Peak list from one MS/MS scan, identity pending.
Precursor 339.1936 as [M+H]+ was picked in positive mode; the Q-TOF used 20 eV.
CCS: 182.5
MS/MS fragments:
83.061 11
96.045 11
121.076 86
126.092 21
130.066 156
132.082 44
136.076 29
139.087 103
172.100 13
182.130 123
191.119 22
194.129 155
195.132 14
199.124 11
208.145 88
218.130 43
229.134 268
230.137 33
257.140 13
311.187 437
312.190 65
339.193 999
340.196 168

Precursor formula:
C18H23N6O+
How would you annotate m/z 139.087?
C7H11N2O+
Provide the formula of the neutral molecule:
C18H22N6O
Notes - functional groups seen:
tertiary amine; benzene ring; morpholine; pyrazole
Give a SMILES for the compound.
Cc1cnn(CC2CN(Cc3cn(-c4ccccc4)nn3)CCO2)c1
